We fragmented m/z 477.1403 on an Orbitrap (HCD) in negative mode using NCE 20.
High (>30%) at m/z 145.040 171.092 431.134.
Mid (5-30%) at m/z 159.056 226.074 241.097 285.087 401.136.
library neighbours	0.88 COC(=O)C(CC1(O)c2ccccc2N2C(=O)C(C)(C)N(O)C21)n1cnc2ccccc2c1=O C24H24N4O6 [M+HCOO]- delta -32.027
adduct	[M+HCOO]-
formula	C23H20N4O5
precursor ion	C24H21N4O7-
fragments	431.134 C23H19N4O5-, 171.092 C11H11N2-, 145.040 C8H5N2O-
rdbe	16
class	Organic acids and derivatives > Carboxylic acids and derivatives > Amino acids, peptides, and analogues
np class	Alkaloids > Anthranilic acid alkaloids
smiles	CC1(C)C(=O)N2c3ccccc3C3(CC(n4cnc5ccccc5c4=O)C(=O)O3)C2N1O
name	Tryptoquivaline G
reported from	Aspergillus fumigatus
